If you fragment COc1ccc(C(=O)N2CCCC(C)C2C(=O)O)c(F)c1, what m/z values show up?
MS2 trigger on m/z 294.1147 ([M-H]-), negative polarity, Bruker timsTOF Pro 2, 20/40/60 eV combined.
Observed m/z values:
strong (>30%): 200.072 215.095
medium (5-30%): 294.114 172.040 230.118 214.087 198.056
weak (<5%): 199.064 218.063 105.035 146.024 160.040 125.041 184.041
CCS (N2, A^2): 170.2
